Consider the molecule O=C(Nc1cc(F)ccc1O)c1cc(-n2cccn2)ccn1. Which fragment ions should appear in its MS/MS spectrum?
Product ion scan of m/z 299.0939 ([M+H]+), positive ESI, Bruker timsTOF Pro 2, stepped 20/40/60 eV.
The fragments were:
MZ:
299.094 281.084 254.073 214.054 172.051 144.056 117.046 90.034 76.019 75.011 69.045
RA:
28 35 3 3 21 100 8 4 25 2 9
assignment:
[C15H12FN4O2+] [C15H10FN4O+] - [C12H7FN2O+] [C9H6N3O+] [C8H6N3+] - [C6H4N+] [C5H2N+] - [C3H5N2+]
